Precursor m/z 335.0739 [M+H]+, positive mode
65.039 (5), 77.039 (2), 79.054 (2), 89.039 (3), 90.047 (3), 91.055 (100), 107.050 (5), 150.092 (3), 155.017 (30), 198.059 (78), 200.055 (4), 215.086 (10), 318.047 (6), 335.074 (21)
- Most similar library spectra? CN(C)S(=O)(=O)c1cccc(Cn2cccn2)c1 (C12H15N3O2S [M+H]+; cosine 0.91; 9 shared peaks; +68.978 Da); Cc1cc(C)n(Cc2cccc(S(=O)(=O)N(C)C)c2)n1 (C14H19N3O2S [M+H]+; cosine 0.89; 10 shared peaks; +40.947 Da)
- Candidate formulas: C13H20ClN2O2PS (-1.6 ppm), C12H18N2O5S2 (+2.7 ppm), C10H15N4O7P (-3.6 ppm), C7H11ClF4N8O (-4.3 ppm), C18H13F3OS (+8.1 ppm); 101 CHNOPSFCl formulas within 10 ppm
- Give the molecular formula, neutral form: C12H18N2O5S2
- What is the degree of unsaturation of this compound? 5
- Assigned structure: c1ccc(S(=O)(=O)N(C)C)cc1CS(=O)(=O)C(C)C(N)=O
- Which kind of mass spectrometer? Bruker timsTOF Pro 2
- Energy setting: stepped 20/40/60 eV
- CCS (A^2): 164.4
